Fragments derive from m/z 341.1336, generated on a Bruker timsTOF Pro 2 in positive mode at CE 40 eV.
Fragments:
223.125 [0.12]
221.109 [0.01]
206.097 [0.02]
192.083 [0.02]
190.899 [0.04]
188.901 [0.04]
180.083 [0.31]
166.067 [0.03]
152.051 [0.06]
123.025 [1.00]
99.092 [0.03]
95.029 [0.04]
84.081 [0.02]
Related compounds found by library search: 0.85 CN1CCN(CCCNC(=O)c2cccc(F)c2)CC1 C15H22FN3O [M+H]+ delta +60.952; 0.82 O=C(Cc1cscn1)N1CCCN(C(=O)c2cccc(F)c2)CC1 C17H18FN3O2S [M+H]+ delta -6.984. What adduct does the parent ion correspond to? [M+H]+. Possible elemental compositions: C16H21FN2O3S (+1.9 ppm), C12H20F3N4O2P (-3.7 ppm), C12H21FN2O8 (-5.5 ppm), C14H20F4N2OS (+9.0 ppm); 70 CHNOPSFCl formulas within 10 ppm. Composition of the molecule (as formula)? C16H21FN2O3S. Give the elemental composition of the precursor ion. C16H22FN2O3S+. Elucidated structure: O=C(c1ccccc1F)N1CCCN(S(=O)(=O)CC2CC2)CC1.
